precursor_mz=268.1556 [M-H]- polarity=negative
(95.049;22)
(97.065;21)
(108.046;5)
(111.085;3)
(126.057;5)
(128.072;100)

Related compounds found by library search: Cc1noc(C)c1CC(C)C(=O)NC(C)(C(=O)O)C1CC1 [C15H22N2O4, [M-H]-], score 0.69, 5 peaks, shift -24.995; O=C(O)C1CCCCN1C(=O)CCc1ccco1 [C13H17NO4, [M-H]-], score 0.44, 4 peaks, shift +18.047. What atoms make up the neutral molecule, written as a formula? C14H23NO4. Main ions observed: 128.072 C6H10NO2-, 126.057 C6H8NO2-, 108.046 C6H6NO-, 97.065 C6H9O-, 95.049 C6H7O-. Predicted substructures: carboxylic acid, amide, piperidine. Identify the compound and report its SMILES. O=C(O)C1CCCCN1C(=O)COC1CCCCC1. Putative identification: 1-[2-(cyclohexyloxy)acetyl]piperidine-2-carboxylic acid. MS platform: Bruker timsTOF Pro 2. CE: 60 eV. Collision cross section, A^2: 168.8.
